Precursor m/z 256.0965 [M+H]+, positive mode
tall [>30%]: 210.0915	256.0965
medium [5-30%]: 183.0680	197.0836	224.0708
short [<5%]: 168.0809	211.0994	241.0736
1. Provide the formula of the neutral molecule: C15H13NO3
2. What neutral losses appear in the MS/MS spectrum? CH3 (a methyl radical) to 241.0736; CH2O2 (formic acid (or H2O + CO)) to 210.0915
3. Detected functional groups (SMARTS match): carboxylic acid; benzene ring; pyridine
4. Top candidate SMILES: CC(C(=O)O)c1ccc2c(c1)Cc1cccnc1O2
5. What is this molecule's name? pranoprofen
6. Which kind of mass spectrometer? Orbitrap ID-X
7. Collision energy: merged NCE 15/20/60
